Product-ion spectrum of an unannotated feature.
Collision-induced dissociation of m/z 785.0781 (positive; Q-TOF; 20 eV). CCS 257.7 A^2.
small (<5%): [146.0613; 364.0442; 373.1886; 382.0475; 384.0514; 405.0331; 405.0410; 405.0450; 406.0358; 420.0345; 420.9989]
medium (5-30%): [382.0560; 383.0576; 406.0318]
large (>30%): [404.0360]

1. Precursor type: [2M+Na]+
2. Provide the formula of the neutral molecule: C15H15N3O5S2
3. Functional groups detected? carboxylic acid; amide; aniline nitrogen; sulfonamide; benzene ring; thiazole
4. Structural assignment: CC(=O)Nc1nc(C)c(S(=O)(=O)N2CCc3cccc(C(=O)O)c32)s1
